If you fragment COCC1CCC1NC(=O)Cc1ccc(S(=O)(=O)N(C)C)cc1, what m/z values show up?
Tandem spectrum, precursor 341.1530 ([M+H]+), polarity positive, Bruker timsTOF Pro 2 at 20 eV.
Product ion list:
big peaks, 30-100% | 84.0812 309.1271
mid-size peaks, 5-30% | 134.0967 243.0801
small peaks, 0-5% | 67.0548 198.0222 198.0590 341.1535
Collision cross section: 183.6
